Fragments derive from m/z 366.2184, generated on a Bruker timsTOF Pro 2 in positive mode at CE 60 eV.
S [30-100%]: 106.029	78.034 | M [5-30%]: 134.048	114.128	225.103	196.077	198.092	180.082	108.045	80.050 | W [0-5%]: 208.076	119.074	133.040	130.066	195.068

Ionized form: [M+H]+. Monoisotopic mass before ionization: 365.2103. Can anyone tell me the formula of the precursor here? C22H28N3O2+. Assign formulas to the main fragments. 225.103 C14H13N2O+; 198.092 C13H12NO+; 134.048 C7H6N2O+; 114.128 C7H16N+; 108.045 C6H6NO+; 106.029 C6H4NO+; 80.050 C5H6N+; 78.034 C5H4N+. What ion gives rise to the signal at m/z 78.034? C5H4N+. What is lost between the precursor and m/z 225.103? C8H15NO. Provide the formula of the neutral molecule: C22H27N3O2. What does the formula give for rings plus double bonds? 11. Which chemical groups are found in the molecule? amide; benzene ring; pyridine; long alkyl chain. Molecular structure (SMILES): O=C(NC(Cc1ccccc1)C(=O)N1CCCCCCC1)c1cccnc1.
